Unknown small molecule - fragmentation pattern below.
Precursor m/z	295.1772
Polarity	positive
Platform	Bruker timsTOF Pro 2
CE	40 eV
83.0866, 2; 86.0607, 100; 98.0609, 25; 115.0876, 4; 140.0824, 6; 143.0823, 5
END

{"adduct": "[M+H]+", "formula": "C14H22N4O3", "name": "4-[(5-cyclohexyl-1,2,4-oxadiazol-3-yl)methyl]morpholine-3-carboxamide", "smiles": "NC(=O)C1COCCN1Cc1noc(C2CCCCC2)n1"}
